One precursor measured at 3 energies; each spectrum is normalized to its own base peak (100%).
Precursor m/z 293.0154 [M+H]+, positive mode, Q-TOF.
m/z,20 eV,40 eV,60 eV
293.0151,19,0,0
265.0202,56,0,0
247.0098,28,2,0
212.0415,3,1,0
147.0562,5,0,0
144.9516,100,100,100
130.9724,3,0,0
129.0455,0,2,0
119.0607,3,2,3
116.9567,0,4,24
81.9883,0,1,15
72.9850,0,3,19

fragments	265.0202 C12H10ClN2OS+, 247.0098 C12H8ClN2S+, 144.9516 C5H2ClOS+, 116.9567 C4H2ClS+, 81.9883 C4H2S+
formula	C13H9ClN2O2S
smiles	O=C1CN(C(=O)c2sccc2Cl)c2ccccc2N1
